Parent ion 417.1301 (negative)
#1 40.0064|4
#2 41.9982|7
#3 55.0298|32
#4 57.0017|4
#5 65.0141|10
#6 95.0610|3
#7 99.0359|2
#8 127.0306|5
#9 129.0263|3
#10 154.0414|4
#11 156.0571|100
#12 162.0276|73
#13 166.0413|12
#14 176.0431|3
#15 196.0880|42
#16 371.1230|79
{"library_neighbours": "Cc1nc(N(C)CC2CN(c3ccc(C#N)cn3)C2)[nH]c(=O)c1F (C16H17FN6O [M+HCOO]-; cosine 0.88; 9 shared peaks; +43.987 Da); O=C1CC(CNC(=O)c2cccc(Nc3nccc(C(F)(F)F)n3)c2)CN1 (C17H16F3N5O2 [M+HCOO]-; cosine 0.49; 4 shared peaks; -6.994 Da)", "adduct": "[M+HCOO]-", "formula": "C15H16F4N6O", "fragments": "156.0571 C9H6N3-, 129.0263 C5H3F2N2-, 127.0306 C8H3N2-, 41.9982 CNO-", "diagnostic_ions": "41.9982 = cyanate", "smiles": "Cc1nc(N(C)CC2CN(c3cc(C(F)(F)F)ncn3)C2)[nH]c(=O)c1F", "instrument": "Orbitrap ID-X, MSn scans merged into one pseudo-MS2", "collision_energy": "NCE 15/20/40/60 merged"}
